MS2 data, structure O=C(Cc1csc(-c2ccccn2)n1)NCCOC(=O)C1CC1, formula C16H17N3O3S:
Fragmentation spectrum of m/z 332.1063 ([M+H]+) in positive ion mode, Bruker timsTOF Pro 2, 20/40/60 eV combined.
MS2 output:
```text
70.996 2
105.046 8
113.060 2
175.033 64
202.044 23
203.031 19
221.039 2
246.070 100
264.081 39
332.107 43
```
CCS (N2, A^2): 174.7
